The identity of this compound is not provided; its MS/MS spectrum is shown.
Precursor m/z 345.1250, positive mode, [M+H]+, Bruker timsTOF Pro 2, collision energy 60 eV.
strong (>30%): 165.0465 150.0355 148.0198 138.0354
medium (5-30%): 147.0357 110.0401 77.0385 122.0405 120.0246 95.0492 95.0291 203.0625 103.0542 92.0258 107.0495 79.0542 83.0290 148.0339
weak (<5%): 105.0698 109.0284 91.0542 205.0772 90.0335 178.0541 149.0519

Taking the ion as [M+H]+, the neutral mass is 345.1250 - 1.0073 = 344.1177 Da.
Of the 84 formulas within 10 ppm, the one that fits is C18H17FN2O4 (+1.4 ppm, RDBE 11).
Interpretation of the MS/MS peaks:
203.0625 C11H8FN2O+, loss of C7H10O3
165.0465 C8H6FN2O+, loss of C10H12O3
148.0198 C8H3FNO+, loss of C10H15NO3
147.0357 C8H4FN2+, loss of C10H14O4
107.0495 C7H7O+, loss of C11H11FN2O3
103.0542 C8H7+, loss of C10H11FN2O4
95.0492 C6H7O+, loss of C12H11FN2O3
92.0258 C6H4O+, loss of C12H14FN2O3
77.0385 C6H5+, loss of C12H13FN2O4; phenyl
Substructures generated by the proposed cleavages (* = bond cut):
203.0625 *CC(*)Cn1cnc2cc(F)ccc2c1=O
165.0465 *n1cnc2cc(F)ccc2c1=O
107.0495 *c1ccc(OC)cc1
77.0385 *c1ccc(*)cc1
These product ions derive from COc1ccc(OCC(O)Cn2cnc3cc(F)ccc3c2=O)cc1, molecular formula C18H17FN2O4.
